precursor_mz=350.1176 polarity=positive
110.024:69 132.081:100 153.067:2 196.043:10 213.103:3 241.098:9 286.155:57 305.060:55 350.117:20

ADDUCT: [M+H]+
FORMULA: C16H19N3O4S
NEUTRAL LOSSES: C2H7N (dimethylamine or ethylamine) to 305.060
GROUPS: amide; sulfonamide; benzene ring
SMILES: Cc1ocnc1C(=O)N1CCCc2ccc(S(=O)(=O)N(C)C)cc21
INSTRUMENT: Bruker timsTOF Pro 2
COLLISION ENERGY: 20 eV
CCS: 176.1
